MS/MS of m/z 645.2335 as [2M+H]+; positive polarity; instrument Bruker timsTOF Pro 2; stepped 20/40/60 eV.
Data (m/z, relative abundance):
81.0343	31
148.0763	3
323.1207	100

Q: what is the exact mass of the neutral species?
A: 322.1129
Q: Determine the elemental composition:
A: C16H16F2N2O3
Q: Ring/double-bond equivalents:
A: 9
Q: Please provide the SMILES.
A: CNC(=O)c1ccc(CN(Cc2ccco2)C(=O)C(F)F)cc1
